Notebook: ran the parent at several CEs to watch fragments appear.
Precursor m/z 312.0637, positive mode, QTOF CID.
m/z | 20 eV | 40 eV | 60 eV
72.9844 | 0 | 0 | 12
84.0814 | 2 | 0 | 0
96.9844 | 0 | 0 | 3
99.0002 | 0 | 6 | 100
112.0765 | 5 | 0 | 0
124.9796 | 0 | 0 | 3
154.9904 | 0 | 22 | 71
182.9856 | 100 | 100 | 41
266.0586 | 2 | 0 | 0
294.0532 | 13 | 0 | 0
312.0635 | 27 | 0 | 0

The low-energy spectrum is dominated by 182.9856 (C8H4ClO3+), the high-energy spectrum by 99.0002 (C5H4Cl+).
Which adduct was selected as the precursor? [M+H]+. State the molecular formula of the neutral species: C14H14ClNO5. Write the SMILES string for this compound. O=C(O)C1CCCN(C(=O)c2cc(Cl)c3c(c2)OCO3)C1.
